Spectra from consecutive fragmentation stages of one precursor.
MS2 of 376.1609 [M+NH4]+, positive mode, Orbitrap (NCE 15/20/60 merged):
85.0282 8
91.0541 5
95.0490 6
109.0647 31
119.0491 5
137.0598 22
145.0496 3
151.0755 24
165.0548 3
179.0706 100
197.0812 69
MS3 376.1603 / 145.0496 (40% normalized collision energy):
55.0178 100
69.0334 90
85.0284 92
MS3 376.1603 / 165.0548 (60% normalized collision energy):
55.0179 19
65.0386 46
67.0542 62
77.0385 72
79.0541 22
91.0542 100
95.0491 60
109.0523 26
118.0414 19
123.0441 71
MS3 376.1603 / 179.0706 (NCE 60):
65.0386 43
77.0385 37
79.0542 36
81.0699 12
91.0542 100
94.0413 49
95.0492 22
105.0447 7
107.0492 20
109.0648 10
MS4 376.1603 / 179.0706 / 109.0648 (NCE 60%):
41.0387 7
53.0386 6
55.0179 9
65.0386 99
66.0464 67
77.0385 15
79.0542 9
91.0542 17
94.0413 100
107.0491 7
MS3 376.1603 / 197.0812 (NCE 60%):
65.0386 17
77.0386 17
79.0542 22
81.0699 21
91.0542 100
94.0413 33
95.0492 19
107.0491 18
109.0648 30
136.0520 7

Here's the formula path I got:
C16H26NO9+, minus C10H17NO5 gives C6H9O4+
C16H26NO9+, minus C7H17NO6 gives C9H9O3+
C16H26NO9+, minus C6H15NO6 gives C10H11O3+, minus C3H2O2 gives C7H9O+
C16H26NO9+, minus C6H13NO5 gives C10H13O4+
formula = C16H22O9
class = Carbohydrates and carbohydrate conjugates
smiles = COc1c(CCC(=O)O)cccc1OC1OC(CO)C(O)C(O)C1O
